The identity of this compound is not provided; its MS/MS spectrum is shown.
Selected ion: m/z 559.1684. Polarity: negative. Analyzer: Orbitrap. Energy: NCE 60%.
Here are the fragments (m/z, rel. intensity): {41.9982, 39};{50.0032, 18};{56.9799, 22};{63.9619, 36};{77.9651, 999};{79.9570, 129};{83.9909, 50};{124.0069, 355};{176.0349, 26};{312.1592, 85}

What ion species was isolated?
[M-H]-
What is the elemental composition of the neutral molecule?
C26H32N4O6S2
Any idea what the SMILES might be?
CCNS(=O)(=O)NC(=O)c1csc(CN(CCCc2ccccc2)C(=O)c2cc(OC)c(C)c(OC)c2)n1
